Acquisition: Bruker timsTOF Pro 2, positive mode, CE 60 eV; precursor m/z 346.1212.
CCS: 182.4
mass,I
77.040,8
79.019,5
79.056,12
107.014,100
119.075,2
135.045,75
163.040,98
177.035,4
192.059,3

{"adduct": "[M+H]+", "formula": "C19H20ClNO3", "smiles": "CCc1ccc(Cl)c(CC)c1NC(=O)c1ccc2c(c1)OCCO2"}
